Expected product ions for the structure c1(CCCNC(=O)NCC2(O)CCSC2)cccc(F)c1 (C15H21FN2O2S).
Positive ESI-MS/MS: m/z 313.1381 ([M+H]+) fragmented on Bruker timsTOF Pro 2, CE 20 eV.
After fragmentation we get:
(99.027,815)
(116.053,314)
(134.064,645)
(136.059,37)
(154.103,189)
(209.109,135)
(295.128,1000)
(313.139,136)
CCS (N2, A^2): 168.4
